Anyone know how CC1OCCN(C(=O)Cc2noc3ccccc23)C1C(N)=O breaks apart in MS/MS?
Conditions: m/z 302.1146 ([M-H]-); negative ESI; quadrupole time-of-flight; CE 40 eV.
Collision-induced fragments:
- > 30 %: 93.033, 118.029, 121.030
- 5–30 %: 112.040, 132.045, 137.042, 169.062, 213.029, 228.079
CCS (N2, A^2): 179.4
